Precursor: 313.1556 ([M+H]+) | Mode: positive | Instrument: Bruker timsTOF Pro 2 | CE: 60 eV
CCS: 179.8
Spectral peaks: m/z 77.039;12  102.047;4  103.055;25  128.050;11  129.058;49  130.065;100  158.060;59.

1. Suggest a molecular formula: C18H20N2O3
2. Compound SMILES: CCOC(=O)C1CCN(C(=O)c2cccc3ncccc23)CC1
3. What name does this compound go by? ethyl 1-(quinoline-5-carbonyl)piperidine-4-carboxylate
